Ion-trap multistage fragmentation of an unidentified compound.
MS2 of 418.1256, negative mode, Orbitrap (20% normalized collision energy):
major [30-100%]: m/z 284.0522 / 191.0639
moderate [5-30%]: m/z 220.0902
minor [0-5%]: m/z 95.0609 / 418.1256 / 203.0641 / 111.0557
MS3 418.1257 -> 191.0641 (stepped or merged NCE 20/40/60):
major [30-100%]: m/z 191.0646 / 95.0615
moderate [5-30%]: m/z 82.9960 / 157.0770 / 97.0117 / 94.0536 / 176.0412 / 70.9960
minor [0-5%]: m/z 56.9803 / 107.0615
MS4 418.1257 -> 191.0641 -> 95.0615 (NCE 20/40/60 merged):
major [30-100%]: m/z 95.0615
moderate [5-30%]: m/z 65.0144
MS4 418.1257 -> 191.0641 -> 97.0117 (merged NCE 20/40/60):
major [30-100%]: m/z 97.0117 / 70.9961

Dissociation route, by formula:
C20H24N3O3S2- -(C10H13NO3S)-> C10H11N2S- -(C5H4S)-> C5H7N2-
C20H24N3O3S2- -(C10H13NO3S)-> C10H11N2S- -(C5H6N2)-> C5H5S-
1. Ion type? [M-H]-
2. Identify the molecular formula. C20H25N3O3S2
3. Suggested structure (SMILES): COc1ccc(CCS(=O)(=O)NCC(c2ccsc2)n2nc(C)cc2C)cc1
